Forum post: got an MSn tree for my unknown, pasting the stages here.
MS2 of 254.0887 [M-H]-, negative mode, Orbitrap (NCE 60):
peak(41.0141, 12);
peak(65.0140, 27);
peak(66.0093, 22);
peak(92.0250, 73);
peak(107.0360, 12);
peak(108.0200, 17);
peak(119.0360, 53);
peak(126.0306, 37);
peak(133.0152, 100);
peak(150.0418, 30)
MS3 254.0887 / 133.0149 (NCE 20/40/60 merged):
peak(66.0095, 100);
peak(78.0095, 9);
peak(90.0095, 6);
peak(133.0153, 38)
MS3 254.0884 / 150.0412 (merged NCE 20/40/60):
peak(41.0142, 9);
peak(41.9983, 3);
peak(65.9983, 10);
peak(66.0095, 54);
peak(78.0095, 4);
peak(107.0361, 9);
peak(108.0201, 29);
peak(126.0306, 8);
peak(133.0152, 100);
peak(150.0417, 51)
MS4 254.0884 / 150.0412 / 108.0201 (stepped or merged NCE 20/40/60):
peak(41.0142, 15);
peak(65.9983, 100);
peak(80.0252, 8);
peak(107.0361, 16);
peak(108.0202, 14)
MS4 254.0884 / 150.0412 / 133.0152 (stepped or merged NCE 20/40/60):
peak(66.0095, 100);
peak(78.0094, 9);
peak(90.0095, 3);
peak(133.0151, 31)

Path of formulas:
C9H12N5O4-, minus C4H11NO3 gives C5HN4O-
C9H12N5O4-, minus C4H8O3 gives C5H4N5O-, minus CH2N2 gives C4H2N3O-
C9H12N5O4-, minus C4H8O3 gives C5H4N5O-, minus H3N gives C5HN4O-
1. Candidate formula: C9H13N5O4
2. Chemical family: Imidazopyrimidines / Purines and purine derivatives
3. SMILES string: Nc1nc(=O)c2ncn(COC(CO)CO)c2[nH]1
4. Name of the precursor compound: Ganciclovir
5. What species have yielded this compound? Homo sapiens, Acremonium persicinum
